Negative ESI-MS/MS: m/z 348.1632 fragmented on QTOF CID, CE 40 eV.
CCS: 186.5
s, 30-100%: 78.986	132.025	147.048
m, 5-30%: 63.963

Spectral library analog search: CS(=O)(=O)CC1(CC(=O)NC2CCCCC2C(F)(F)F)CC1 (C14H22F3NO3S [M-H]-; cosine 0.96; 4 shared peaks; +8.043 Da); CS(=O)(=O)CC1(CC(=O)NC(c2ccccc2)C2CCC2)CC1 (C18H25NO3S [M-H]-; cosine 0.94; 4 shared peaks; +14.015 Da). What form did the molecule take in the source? [M-H]-. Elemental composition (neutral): C19H27NO3S. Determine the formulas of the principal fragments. 147.048 C6H11O2S-, 132.025 C5H8O2S-, 78.986 CH3O2S-, 63.963 O2S-. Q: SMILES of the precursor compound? CS(=O)(=O)CC1(CC(=O)NCC2(Cc3ccccc3)CCC2)CC1.
